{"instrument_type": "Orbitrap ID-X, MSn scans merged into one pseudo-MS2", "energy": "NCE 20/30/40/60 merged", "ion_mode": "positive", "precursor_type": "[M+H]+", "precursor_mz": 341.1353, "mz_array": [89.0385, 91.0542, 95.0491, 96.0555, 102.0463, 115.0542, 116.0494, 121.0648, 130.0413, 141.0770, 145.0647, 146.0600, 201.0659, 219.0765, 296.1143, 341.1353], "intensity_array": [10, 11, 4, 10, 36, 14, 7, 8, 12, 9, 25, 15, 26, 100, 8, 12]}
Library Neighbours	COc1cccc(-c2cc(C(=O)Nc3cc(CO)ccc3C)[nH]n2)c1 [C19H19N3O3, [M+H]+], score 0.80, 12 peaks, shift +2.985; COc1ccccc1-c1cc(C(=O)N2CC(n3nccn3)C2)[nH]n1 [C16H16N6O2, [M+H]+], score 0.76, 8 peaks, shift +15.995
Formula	C16H16N6O3
Smiles	COc1cccc(-c2cc(C(=O)Nc3cnn(CC(N)=O)c3)[nH]n2)c1
